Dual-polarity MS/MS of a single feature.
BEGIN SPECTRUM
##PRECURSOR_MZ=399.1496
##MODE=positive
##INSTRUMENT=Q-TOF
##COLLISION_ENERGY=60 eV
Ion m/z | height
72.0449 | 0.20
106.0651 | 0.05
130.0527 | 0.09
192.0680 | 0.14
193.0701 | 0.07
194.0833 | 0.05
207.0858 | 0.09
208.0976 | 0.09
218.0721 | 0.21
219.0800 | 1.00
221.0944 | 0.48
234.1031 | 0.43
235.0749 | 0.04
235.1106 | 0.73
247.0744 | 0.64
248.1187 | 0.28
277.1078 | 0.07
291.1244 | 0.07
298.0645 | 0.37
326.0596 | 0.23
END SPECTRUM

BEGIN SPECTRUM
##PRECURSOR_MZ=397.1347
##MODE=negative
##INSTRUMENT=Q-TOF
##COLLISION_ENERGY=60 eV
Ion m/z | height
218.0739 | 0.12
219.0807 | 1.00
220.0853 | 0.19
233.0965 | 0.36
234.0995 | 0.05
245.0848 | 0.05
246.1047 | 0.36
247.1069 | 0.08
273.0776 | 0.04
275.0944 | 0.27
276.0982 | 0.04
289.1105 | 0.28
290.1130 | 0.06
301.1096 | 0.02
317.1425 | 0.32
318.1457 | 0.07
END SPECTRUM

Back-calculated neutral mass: 398.1423 from 399.1496 as [M+H]+, 398.1420 from 397.1347 as [M-H]-.
1. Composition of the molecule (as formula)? C20H22N4O3S
2. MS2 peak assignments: from the [M+H]+ precursor, 326.0596 C16H12N3O3S+, 298.0645 C15H12N3O2S+, 218.0721 C14H8N3+, 130.0527 C8H6N2+, 72.0449 C3H6NO+
3. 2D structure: CCN(CC)C(=O)c1ccc(Nc2ncnc3ccc(S(C)(=O)=O)cc23)cc1
